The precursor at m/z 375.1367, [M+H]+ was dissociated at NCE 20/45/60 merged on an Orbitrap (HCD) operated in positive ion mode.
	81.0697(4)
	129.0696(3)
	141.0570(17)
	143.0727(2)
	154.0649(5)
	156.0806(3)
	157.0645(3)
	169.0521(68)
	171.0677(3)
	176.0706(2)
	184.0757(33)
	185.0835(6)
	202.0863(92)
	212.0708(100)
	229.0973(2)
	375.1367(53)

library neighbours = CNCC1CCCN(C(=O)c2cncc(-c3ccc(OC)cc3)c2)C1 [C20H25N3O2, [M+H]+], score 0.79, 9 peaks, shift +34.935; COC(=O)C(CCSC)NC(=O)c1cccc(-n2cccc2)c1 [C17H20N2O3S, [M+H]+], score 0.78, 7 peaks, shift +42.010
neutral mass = 374.1300
formula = C19H22N2O4S
fragments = 212.0708 C13H10NO2+, 184.0757 C12H10NO+, 156.0806 C11H10N+, 154.0649 C11H8N+, 81.0697 C6H9+
groups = amide, sulfone, methoxy, benzene ring, pyridine
smiles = COc1ccc(-c2cncc(C(=O)NCC3CCS(=O)(=O)CC3)c2)cc1
